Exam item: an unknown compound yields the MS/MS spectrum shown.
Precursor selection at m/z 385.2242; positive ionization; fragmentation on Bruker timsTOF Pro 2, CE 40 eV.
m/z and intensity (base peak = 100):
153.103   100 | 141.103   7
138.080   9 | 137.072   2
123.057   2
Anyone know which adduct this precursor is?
[M+H]+
Elemental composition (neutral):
C21H28N4O3
Substructure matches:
amide, methoxy, benzene ring, pyrrolidine, pyrazole
Structure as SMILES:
CCc1nn(C)c(OC)c1CNC(=O)C1CCCN1C(=O)Cc1ccccc1
